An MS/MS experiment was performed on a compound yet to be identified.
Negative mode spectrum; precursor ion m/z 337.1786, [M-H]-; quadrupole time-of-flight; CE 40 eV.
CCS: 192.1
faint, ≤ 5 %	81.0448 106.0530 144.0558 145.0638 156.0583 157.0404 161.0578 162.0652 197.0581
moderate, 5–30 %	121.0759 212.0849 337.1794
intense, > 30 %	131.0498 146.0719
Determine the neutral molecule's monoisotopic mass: 338.1855
Give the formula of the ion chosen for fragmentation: C18H21N6O-
Dominant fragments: 146.0719 C8H8N3-, 144.0558 C8H6N3-, 121.0759 C7H9N2-, 106.0530 C6H6N2-
Any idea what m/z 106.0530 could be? C6H6N2-
Q: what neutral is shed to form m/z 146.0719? C10H13N3O
So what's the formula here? C18H22N6O
Ring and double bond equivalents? 11
Contained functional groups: lactam; aniline nitrogen; benzene ring; imidazole
Structure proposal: CN1C(=O)CC(CNc2nc3ccccc3n2C)C1c1nccn1C
